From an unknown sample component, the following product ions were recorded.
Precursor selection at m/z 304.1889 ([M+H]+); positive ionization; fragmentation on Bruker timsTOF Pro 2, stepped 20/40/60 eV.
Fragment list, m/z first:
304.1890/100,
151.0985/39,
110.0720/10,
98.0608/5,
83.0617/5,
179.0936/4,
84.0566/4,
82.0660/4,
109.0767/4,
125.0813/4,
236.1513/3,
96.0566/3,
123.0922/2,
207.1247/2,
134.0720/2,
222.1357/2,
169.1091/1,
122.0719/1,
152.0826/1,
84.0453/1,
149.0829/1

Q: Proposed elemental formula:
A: C14H21N7O
Q: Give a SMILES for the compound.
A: Cc1cnn(CCNC(=O)C2Cn3c(C)nnc3CN2C)c1
Q: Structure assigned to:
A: 3,7-dimethyl-N-[2-(4-methyl-1H-pyrazol-1-yl)ethyl]-5H,6H,7H,8H-[1,2,4]triazolo[4,3-a]pyrazine-6-carboxamide
